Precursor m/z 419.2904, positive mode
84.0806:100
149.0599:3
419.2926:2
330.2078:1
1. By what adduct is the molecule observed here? [M+H]+
2. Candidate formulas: C24H38N2O4 (-0.1 ppm), C17H38N8O2S (-1.7 ppm), C19H39ClN6O2 (+2.0 ppm), C27H37F3 (-3.9 ppm), C22H43FN2S2 (-4.9 ppm); 20 CHNOPSFCl formulas within 5 ppm
3. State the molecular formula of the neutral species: C24H38N2O4
4. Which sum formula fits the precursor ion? C24H39N2O4+
5. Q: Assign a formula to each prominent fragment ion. 149.0599 C9H9O2+; 84.0806 C5H10N+
6. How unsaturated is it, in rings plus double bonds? 7
7. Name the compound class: Benzodioxanes / Benzo-1,4-dioxanes
8. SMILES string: OC(c1ccc2c(c1)OCCO2)C(CN1CCCC1)NC(=O)CCCCCCCC
9. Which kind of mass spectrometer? Orbitrap ID-X
10. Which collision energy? NCE 30%
